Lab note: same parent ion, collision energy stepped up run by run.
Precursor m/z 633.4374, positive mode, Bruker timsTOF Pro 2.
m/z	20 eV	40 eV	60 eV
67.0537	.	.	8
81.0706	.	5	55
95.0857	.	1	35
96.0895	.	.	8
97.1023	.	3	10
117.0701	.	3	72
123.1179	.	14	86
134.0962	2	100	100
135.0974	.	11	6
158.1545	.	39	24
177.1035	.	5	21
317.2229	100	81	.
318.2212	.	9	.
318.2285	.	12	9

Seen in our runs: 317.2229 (C19H29N2O2+) tops the low-energy scan, 134.0962 (C9H12N+) tops the high-energy scan.
Question: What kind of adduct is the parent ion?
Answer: [2M+H]+
Question: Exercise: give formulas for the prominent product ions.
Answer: 317.2229 C19H29N2O2+, 177.1035 C10H13N2O+, 158.1545 C9H20NO+, 134.0962 C9H12N+, 123.1179 C9H15+, 117.0701 C9H9+, 97.1023 C7H13+, 95.0857 C7H11+
Question: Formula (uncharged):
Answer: C19H28N2O2
Question: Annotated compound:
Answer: 1-(2,3-dihydro-1H-inden-2-yl)-3-{[1-(4-hydroxybutan-2-yl)cyclobutyl]methyl}urea
Question: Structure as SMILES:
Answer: CC(CCO)C1(CNC(=O)NC2Cc3ccccc3C2)CCC1
